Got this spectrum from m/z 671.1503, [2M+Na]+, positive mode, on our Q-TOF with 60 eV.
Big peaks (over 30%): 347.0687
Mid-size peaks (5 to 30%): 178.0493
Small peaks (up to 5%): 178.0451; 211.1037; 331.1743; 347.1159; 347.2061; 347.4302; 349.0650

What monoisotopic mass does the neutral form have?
324.0789
Formula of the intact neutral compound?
C14H14ClFN4O2
